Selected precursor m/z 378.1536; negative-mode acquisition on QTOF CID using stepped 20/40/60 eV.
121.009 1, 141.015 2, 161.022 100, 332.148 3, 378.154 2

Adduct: [M+HCOO]-
Formula: C16H22F3NO3
Fragments: 332.148 C16H21F3NO3-, 161.022 C7H4F3O-
Smiles: CC(C)(C)CC(=O)NCC(O)COc1ccc(C(F)(F)F)cc1
